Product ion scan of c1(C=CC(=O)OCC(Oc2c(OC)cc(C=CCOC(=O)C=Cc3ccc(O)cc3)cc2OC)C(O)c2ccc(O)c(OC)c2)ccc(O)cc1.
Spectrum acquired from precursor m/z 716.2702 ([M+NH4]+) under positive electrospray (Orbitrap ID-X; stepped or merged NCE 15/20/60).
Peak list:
strong (>30%): 147.0439
medium (5-30%): 119.0489 191.0703 193.0855 271.0973 323.0918 355.1175
